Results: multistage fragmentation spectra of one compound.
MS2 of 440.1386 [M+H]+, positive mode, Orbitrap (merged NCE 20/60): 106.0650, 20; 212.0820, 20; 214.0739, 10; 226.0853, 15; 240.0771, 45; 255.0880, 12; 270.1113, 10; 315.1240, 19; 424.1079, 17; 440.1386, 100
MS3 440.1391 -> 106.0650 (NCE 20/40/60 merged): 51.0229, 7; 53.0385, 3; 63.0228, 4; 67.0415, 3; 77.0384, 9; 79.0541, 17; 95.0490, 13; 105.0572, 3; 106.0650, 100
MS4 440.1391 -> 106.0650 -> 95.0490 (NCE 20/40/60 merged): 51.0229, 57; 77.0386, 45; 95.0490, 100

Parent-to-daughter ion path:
C21H22N5O4S+ -(C14H14N4O4S)-> C7H8N+
Q: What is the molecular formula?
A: C21H21N5O4S
Q: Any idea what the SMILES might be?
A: COc1ccc(-c2cnc3ccc(NCc4ccc(S(N)(=O)=O)cc4)nn23)cc1OC
Q: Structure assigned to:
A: IRAK inhibitor 3
